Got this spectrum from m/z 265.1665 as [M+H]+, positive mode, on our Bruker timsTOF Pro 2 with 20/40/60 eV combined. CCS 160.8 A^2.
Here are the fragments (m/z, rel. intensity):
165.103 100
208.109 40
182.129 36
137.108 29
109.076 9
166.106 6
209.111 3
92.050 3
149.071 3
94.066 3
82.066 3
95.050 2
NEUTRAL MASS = 264.1586
PRECURSOR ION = C13H21N4O2+
FRAGMENTS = 208.109 C10H14N3O2+; 182.129 C9H16N3O+; 165.103 C9H13N2O+
FORMULA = C13H20N4O2
RDBE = 6
GROUPS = urea
SMILES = C=CCNC(=O)NCc1c(CC)c(CC)n[nH]c1=O
